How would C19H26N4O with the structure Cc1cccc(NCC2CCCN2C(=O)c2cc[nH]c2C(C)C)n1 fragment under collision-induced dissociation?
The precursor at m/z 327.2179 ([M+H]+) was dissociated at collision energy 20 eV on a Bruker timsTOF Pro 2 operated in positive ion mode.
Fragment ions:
large: 136.0763 [C8H10NO+] / 192.1502 [C11H18N3+] / 327.2191 [C19H27N4O+]
medium: 219.1499 [C13H19N2O+] / 309.2082 [C19H25N4+]
